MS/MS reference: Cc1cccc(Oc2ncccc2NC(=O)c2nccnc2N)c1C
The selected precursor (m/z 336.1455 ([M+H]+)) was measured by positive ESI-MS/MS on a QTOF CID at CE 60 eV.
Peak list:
67.0290 37; 77.0385 16 <C6H5+>; 79.0543 13 <C6H7+>; 81.0446 13 <C4H5N2+>; 93.0450 5 <C5H5N2+>; 94.0403 100 <C4H4N3+>; 103.0544 10 <C8H7+>; 105.0701 18 <C8H9+>; 110.0479 6; 128.0621 3; 154.0654 5 <C11H8N+>; 170.0900 5; 172.0998 3 <C11H12N2+>; 182.0836 5 <C12H10N2+>; 215.1179 8 <C13H15N2O+>
CCS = 182.0
